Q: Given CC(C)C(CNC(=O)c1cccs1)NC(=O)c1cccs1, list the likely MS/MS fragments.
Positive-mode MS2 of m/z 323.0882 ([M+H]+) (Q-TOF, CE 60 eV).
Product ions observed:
82.9958/9 = C4H3S+
110.0067/6 = C5H4NS+
110.9906/100 = C5H3OS+
